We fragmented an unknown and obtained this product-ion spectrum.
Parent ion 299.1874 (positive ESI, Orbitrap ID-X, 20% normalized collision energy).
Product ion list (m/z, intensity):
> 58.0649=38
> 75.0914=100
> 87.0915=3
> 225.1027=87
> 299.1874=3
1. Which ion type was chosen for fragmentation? [M+H]+
2. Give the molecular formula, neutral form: C17H22N4O
3. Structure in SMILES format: C=CC(=O)Nc1cccc(-c2c[nH]cc2CN(C)CCN)c1
